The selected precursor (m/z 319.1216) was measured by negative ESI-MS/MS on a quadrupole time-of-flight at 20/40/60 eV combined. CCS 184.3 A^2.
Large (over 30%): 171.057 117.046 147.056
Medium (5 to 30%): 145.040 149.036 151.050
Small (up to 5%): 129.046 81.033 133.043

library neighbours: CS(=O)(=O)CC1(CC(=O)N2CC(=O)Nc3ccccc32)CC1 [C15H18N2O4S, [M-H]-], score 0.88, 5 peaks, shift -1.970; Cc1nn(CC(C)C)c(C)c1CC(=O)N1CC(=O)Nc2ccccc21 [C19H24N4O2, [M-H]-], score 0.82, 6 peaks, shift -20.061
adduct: [M-H]-
formula: C15H17FN4O3
fragments: 171.057 C7H8FN2O2-; 151.050 C7H7N2O2-; 149.036 C7H5N2O2-; 147.056 C8H7N2O-; 145.040 C8H5N2O-; 129.046 C8H5N2-; 117.046 C7H5N2-
rdbe: 9
groups: amide, lactam, tertiary amine, benzene ring, pyrrolidine
smiles: NC(=O)C1CC(F)CN1CC(=O)N1CC(=O)Nc2ccccc21
name: (2S,4R)-4-fluoro-1-[2-oxo-2-(3-oxo-1,2,3,4-tetrahydroquinoxalin-1-yl)ethyl]pyrrolidine-2-carboxamide
